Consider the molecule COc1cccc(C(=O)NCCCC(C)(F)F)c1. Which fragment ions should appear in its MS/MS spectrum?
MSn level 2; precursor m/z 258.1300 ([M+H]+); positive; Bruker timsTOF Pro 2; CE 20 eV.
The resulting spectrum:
84.0817 334 C5H10N+
107.0498 33
135.0447 999 C8H7O2+
238.1245 200 C13H17FNO2+
258.1307 48 C13H18F2NO2+
CCS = 155.1
